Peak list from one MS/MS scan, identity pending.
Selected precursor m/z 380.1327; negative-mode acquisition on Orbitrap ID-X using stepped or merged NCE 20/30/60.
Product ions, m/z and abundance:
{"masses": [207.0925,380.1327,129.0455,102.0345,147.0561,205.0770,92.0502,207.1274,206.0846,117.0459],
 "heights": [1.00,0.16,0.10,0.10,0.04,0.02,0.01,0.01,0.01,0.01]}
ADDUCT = [M-H]-
FORMULA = C20H17F2N5O
SMILES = c1ccc2ncn(C(C(=O)Nc3cnn(C)c3C(F)F)c3ccccc3)c2c1
